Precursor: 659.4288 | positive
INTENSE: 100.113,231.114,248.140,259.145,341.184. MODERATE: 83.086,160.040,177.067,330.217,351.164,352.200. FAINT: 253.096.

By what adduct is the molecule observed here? [2M+H]+
MolecularFormula: C19H27N3O2
Proposed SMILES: O=C(NCc1cccc(C(=O)N2CCCC2)c1)NC1CCCCC1
Instrument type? Bruker timsTOF Pro 2
Energy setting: 60 eV
CCS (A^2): 258.9
